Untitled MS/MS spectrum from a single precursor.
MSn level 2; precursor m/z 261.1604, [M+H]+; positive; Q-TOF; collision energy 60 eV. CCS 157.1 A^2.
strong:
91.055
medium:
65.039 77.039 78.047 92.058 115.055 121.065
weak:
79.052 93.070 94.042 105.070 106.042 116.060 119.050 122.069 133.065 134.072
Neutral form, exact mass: 260.1525. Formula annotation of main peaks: 121.065 C8H9O+, 91.055 C7H7+, 77.039 C6H5+. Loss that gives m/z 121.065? C7H12N2O. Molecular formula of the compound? C15H20N2O2. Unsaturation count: 7. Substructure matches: methoxy; urea; benzene ring; alkyne. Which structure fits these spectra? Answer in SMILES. C#CCNC(=O)N(C)C(C)Cc1ccccc1OC.
